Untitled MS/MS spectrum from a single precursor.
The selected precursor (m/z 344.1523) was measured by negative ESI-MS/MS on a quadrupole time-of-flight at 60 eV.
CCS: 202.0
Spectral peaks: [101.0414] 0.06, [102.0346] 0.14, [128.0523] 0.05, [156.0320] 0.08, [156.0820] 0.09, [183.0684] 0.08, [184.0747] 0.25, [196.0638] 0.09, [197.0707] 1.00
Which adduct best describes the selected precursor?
[M-H]-
What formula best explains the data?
C20H19N5O
Structure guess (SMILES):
CC(C)(C#N)c1ccc(NC(=O)c2cn(Cc3ccccc3)nn2)cc1
